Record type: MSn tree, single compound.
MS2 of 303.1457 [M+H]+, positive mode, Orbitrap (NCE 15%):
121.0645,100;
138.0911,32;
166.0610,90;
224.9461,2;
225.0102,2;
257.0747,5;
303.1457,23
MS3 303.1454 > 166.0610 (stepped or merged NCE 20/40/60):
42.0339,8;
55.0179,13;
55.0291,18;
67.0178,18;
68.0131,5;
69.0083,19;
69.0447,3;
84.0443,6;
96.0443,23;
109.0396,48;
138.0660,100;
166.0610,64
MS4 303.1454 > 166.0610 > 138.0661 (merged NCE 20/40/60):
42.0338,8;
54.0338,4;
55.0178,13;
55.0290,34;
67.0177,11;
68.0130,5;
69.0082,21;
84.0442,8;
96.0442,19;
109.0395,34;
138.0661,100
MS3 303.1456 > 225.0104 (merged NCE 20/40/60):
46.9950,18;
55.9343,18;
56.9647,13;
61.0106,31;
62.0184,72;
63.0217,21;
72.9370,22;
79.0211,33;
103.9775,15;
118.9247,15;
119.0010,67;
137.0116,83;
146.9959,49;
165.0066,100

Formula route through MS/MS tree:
C15H19N4O3+ -(C8H11NO)-> C7H8N3O2+ -(CO)-> C6H8N3O+
{"formula": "C15H18N4O3", "name": "2-(2-AMINO-4-METHYL-6-OXO-1,6-DIHYDROPYRIMIDIN-1-YL)-N-[(2-METHOXYPHENYL)METHYL]ACETAMIDE", "smiles": "N(Cc1ccccc1OC)C(=O)Cn1c(N)nc(C)cc1=O"}
